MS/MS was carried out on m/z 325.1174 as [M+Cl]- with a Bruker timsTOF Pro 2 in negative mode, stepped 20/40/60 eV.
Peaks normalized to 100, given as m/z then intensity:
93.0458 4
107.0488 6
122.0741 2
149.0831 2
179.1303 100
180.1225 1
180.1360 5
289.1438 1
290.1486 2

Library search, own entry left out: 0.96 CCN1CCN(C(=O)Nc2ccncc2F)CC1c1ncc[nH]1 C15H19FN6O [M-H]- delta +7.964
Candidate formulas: C8H18F4N6O (+0.6 ppm), C12H22N2O6 (+0.7 ppm), C15H27ClOS (+3.0 ppm), C13H18N6O2 (-3.9 ppm), C13H23FN2O2S (+5.4 ppm); 21 CHNOPSFCl formulas within 10 ppm
Give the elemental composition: C13H18N6O2
Identify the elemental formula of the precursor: C13H18ClN6O2-
Annotated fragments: 179.1303 C9H15N4-, 93.0458 C5H5N2-
Structural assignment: CCN1CCN(C(=O)Nc2ccon2)CC1c1ncc[nH]1
